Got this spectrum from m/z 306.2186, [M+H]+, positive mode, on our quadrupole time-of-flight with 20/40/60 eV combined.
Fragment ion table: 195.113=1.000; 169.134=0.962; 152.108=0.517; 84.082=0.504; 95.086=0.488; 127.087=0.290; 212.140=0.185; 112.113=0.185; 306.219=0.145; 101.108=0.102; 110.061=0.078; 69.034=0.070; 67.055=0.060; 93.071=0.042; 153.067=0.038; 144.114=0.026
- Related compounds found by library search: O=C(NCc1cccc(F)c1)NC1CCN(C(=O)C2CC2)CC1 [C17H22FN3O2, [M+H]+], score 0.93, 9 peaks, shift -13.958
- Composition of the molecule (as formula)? C17H27N3O2
- Formula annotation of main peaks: 195.113 C10H15N2O2+; 169.134 C9H17N2O+; 152.108 C9H14NO+; 95.086 C7H11+; 84.082 C5H10N+
- Can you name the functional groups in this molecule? amide; urea; piperidine
- Structure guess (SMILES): O=C(NCC1=CCCCC1)NC1CCN(C(=O)C2CC2)CC1
